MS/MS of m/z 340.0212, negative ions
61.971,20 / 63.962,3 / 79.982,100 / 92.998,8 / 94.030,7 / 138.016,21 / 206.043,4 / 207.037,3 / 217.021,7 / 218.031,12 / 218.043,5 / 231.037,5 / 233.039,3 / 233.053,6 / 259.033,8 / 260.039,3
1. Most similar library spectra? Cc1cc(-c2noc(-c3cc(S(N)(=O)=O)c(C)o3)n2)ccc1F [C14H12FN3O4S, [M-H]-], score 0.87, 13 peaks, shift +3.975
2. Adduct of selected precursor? [M-H]-
3. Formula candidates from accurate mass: C13H9F2N3O4S (+0.9 ppm), C21H5F2NO2 (-1.1 ppm), C15H10ClF2NO4 (+5.4 ppm); 116 CHNOPSFCl formulas within 10 ppm
4. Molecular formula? C13H9F2N3O4S
5. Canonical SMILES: c1(S(N)(=O)=O)cc(-c2nc(-c3ccc(F)c(F)c3)no2)oc1C
6. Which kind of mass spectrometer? Bruker timsTOF Pro 2
7. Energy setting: 40 eV
8. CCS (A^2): 178.8
